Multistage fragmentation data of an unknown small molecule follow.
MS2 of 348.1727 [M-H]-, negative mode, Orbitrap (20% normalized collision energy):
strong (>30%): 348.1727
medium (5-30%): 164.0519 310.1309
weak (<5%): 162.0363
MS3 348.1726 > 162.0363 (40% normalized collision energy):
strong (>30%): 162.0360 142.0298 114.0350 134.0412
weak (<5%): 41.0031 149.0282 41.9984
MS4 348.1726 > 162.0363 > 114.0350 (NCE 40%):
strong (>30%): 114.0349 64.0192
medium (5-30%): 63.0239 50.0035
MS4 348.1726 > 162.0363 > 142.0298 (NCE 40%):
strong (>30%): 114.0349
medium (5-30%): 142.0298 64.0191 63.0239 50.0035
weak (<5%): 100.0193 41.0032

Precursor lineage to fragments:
C18H23FN3O3- -(C9H18N2O2)-> C9H5FNO- -(CHFO)-> C8H4N-
C18H23FN3O3- -(C9H18N2O2)-> C9H5FNO- -(FH)-> C9H4NO-
From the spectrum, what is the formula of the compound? C18H24FN3O3. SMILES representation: CC1(C)CN(CCNC(=O)C2CC(=O)Nc3cc(F)ccc32)CCO1.
